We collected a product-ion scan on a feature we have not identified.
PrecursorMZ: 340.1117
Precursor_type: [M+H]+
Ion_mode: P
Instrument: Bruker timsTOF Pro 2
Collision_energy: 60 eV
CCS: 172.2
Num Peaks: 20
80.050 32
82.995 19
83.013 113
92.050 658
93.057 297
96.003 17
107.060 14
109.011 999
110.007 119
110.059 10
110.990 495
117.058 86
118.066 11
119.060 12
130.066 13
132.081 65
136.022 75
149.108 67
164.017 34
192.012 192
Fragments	192.012 C9H6NO2S+; 164.017 C8H6NOS+; 149.108 C9H13N2+; 136.022 C7H6NS+; 132.081 C9H10N+; 117.058 C8H7N+; 93.057 C6H7N+; 92.050 C6H6N+
Formula	C18H17N3O2S
Smiles	O=C(Cc1coc(-c2cccs2)n1)N(Cc1ccccn1)C1CC1
